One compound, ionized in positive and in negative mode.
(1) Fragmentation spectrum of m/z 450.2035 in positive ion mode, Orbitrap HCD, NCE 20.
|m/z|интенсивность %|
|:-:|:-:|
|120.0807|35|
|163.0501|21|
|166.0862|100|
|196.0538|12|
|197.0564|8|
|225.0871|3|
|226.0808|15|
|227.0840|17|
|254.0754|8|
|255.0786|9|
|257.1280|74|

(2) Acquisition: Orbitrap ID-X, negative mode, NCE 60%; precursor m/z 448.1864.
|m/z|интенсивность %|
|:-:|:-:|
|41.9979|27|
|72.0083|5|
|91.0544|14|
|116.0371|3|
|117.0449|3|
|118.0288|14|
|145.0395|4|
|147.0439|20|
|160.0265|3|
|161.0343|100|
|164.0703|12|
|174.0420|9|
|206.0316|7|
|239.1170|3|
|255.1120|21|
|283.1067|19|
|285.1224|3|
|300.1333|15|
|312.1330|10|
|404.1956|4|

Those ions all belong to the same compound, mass 449.1962 from 450.2035 as [M+H]+, 449.1937 from 448.1864 as [M-H]-.
1. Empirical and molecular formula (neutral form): C25H27N3O5
2. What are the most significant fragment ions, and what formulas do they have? from the [M+H]+ precursor, 257.1280 C15H17N2O2+; 166.0862 C9H12NO2+; 163.0501 C8H7N2O2+; 120.0807 C8H10N+
3. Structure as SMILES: O=C(NC(Cc1ccccc1)C(=O)O)C1CCC(Cn2c(=O)[nH]c3ccccc3c2=O)CC1
